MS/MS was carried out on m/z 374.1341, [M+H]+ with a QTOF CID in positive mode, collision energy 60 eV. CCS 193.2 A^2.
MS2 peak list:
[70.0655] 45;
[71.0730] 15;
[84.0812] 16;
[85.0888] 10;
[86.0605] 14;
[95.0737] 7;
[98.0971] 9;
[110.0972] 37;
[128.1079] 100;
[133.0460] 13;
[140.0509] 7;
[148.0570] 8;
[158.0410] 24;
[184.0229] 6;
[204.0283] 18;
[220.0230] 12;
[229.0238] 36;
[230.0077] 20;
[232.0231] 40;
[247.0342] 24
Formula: C19H20FN3O2S
Groups: tertiary amine, benzene ring, morpholine, thiophene, pyrimidine, aryl fluoride
Smiles: CC1CN(Cc2nc3cc(-c4ccc(F)cc4)sc3c(=O)[nH]2)CC(C)O1
